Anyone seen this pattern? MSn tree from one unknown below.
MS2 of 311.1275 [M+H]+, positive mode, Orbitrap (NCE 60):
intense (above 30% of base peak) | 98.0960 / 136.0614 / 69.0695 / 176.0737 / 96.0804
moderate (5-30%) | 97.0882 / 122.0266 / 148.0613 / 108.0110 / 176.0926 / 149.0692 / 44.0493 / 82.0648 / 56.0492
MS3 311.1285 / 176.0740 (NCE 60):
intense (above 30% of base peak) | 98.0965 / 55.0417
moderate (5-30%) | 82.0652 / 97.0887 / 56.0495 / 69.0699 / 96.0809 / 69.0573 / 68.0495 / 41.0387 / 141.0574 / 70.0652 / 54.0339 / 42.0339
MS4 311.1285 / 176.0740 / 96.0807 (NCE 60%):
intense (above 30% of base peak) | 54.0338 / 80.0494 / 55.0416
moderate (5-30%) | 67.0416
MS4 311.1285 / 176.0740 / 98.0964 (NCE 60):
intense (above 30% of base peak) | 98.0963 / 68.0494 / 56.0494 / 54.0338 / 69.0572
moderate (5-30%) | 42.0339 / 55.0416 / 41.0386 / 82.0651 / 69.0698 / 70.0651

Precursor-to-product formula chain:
C12H19N6O2S+, minus C5H5N5 gives C7H14NO2S+, minus CH4O2S gives C6H10N+
C12H19N6O2S+, minus C5H5N5 gives C7H14NO2S+, minus CH2O2S gives C6H12N+
What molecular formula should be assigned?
C12H18N6O2S
Elucidated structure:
CS(=O)(=O)N1CCC(CNc2ncnc3[nH]ncc23)CC1
